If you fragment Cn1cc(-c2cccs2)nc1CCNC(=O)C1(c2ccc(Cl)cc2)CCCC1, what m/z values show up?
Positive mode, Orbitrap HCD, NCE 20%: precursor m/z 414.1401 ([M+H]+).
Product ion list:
strong (>30%): 414.1399 [C22H25ClN3OS+]
medium (5-30%): 191.0638 [C10H11N2S+]
weak (<5%): 179.0624 [C11H12Cl+] 218.0750 [C11H12N3S+]
